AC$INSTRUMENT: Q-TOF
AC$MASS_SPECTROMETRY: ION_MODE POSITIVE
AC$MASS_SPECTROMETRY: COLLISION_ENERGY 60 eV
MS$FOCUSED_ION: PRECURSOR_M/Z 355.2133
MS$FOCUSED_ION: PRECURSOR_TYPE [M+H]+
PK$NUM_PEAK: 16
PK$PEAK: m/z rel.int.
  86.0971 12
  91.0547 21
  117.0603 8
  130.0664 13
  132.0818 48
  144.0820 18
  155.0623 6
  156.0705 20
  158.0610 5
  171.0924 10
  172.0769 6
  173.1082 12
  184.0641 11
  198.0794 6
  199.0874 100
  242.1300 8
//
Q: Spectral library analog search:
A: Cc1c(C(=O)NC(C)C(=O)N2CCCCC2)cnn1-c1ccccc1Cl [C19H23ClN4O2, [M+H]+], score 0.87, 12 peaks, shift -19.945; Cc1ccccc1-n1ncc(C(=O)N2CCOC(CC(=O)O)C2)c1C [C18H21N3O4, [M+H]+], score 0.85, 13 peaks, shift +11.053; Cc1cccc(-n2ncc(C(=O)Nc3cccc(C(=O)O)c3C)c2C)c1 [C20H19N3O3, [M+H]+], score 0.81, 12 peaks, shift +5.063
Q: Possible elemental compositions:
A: C20H26N4O2 (+1.3 ppm), C15H27ClN8 (+3.7 ppm), C16H34O6S (-4.5 ppm), C19H30O6 (+5.0 ppm), C14H31ClN4O4 (+7.5 ppm); 39 CHNOPSFCl formulas within 10 ppm
Q: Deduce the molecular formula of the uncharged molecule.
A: C20H26N4O2
Q: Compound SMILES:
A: Cc1ccccc1-n1ncc(C(=O)NC(C)C(=O)N2CCCCC2)c1C
